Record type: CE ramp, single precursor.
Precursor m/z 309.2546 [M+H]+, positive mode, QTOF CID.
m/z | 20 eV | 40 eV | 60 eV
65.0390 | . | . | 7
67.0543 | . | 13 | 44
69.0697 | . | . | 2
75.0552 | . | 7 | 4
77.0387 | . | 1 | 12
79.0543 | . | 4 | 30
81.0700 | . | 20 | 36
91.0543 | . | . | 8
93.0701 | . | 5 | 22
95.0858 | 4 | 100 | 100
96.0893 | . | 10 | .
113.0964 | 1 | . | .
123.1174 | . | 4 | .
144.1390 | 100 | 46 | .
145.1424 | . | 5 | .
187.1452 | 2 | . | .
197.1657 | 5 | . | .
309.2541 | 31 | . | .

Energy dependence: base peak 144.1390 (C8H18NO+) at low CE -> 95.0858 (C7H11+) at high CE.
1. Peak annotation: 144.1390 C8H18NO+, 95.0858 C7H11+, 93.0701 C7H9+, 81.0700 C6H9+, 79.0543 C6H7+, 77.0387 C6H5+, 67.0543 C5H7+
2. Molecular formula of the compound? C18H32N2O2
3. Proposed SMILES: CN(C(=O)NC1CCCC(C2CC2)C1)C1CCC(CO)CC1
